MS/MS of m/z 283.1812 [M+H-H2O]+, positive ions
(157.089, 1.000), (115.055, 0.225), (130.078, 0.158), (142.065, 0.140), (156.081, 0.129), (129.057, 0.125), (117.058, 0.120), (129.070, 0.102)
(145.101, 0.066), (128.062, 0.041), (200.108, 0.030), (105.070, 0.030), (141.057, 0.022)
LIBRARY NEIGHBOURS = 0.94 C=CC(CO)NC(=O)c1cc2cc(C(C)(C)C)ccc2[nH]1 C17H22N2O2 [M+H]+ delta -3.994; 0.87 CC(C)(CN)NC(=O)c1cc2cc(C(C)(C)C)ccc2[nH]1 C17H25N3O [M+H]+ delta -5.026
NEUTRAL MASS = 300.1838
CANDIDATE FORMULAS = C13H27F3N2S (-0.7 ppm), C15H25FN2O3 (-1.4 ppm), C18H24N2O2 (+2.4 ppm), C15H28ClF3 (+4.4 ppm), C13H25ClN6 (+5.2 ppm); 17 CHNOPSFCl formulas within 10 ppm
FORMULA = C18H24N2O2
GROUPS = amide; alcohol; benzene ring; indole
SMILES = CC(O)C1(NC(=O)c2cc3cc(C(C)(C)C)ccc3[nH]2)CC1
INSTRUMENT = Bruker timsTOF Pro 2
COLLISION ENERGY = 60 eV
CCS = 184.6
